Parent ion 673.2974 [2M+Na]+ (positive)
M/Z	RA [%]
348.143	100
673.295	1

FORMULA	C17H19N5O2
FRAGMENTS	348.143 C17H19N5NaO2+
INSTRUMENT	Bruker timsTOF Pro 2
COLLISION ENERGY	20 eV
CCS	261.4
